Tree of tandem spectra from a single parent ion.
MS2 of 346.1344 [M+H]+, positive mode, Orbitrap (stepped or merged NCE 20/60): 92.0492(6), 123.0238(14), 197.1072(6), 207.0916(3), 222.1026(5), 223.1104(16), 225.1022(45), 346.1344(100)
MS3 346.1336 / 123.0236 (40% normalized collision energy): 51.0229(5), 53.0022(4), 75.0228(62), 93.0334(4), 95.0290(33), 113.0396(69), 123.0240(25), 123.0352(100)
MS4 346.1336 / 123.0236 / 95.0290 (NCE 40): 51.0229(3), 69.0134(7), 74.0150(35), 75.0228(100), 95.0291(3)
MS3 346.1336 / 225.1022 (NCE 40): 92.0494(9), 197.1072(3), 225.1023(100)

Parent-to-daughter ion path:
C21H17FN3O+, minus C14H13N3 gives C7H4FO+, minus CO gives C6H4F+
Q: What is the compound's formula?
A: C21H16FN3O
Q: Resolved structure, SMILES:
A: Cc1cc(-c2nc3ccccc3[nH]2)ccc1NC(=O)c1ccccc1F
Q: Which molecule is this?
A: N-[4-(1H-benzimidazol-2-yl)-2-methylphenyl]-2-fluorobenzamide
